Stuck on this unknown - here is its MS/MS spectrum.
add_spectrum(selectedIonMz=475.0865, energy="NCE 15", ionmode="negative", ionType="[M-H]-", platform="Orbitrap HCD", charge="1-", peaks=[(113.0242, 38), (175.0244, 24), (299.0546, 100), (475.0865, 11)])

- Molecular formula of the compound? C22H20O12
- What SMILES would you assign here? COc1c(OC2OC(C(=O)O)C(O)C(O)C2O)cc2oc(-c3ccccc3O)cc(=O)c2c1O
